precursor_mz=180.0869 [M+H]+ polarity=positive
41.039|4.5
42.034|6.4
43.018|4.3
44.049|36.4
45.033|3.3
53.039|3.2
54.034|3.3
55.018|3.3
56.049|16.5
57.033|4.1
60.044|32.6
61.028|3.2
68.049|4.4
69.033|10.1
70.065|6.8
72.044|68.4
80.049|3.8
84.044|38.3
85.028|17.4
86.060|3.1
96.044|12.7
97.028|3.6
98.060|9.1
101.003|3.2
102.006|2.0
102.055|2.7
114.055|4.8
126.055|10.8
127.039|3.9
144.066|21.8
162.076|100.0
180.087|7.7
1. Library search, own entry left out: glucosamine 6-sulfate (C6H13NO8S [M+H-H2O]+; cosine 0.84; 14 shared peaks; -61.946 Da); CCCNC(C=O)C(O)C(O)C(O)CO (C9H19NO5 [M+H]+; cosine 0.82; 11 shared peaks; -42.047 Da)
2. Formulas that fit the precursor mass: C6H13NO5 (+1.4 ppm), C7H17NS2 (-3.5 ppm)
3. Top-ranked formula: C6H13NO5
4. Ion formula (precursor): C6H14NO5+
5. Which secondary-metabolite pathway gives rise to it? Carbohydrates; Aminosugars and aminoglycosides; Aminosugars
6. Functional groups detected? aldehyde, alcohol, primary amine
7. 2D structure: NC(C=O)C(O)C(O)C(O)CO
8. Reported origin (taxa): Escherichia coli
9. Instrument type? Orbitrap ID-X, MSn scans merged into one pseudo-MS2
10. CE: merged NCE 15/20/40/60
